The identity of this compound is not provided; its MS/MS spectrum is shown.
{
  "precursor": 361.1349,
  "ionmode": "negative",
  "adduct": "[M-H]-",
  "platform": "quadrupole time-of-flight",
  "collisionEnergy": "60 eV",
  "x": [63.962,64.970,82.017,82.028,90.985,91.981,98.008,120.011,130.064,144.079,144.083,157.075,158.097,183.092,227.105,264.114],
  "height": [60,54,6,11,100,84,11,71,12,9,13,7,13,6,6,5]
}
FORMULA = C17H22N4O3S
SMILES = Cc1ccc(C)c(-n2ncc(NC(=O)CN3CCCS3(=O)=O)c2C)c1
